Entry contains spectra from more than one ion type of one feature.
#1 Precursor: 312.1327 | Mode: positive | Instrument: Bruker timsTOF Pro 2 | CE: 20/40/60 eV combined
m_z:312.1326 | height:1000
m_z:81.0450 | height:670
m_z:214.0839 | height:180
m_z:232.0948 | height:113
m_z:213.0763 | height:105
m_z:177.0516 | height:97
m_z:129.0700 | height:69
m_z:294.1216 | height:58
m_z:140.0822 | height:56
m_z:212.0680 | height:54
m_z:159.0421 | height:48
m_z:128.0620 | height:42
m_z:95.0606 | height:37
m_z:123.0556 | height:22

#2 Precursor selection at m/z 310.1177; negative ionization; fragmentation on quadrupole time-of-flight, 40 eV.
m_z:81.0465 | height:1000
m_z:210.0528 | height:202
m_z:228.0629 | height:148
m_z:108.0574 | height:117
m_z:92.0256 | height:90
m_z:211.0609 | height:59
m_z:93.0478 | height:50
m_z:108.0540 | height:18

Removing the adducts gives 311.1254 from 312.1327 as [M+H]+; 311.1250 from 310.1177 as [M-H]-.
formula: C15H16F3N3O
fragments: from the [M-H]- precursor, 211.0609 C11H8F3N-, 210.0528 C11H7F3N-, 92.0256 C4H2N3-
smiles: OC1CC(c2cccc(C(F)(F)F)c2)N(Cc2cc[nH]n2)C1
